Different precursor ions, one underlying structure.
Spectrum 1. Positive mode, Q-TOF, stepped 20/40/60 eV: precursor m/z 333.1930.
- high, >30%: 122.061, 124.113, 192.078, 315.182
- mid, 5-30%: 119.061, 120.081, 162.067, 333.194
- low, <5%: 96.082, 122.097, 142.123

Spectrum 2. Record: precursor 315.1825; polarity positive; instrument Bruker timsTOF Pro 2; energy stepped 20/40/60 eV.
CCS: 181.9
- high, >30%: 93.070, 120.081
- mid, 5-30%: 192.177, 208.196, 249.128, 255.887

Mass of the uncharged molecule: 332.1857 from 333.1930 as [M+H]+; 332.1858 from 315.1825 as [M+H-H2O]+.
Formula: C17H24N4O3
Fragments: from the [M+H-H2O]+ precursor, 120.081 C8H10N+, 93.070 C7H9+
Smiles: C1(C2(O)CCCN(C(=O)NCc3ncc4c(n3)CCOC4)C2)CC1
Name: 3-cyclopropyl-3-hydroxy-N-({5H,7H,8H-pyrano[4,3-d]pyrimidin-2-yl}methyl)piperidine-1-carboxamide
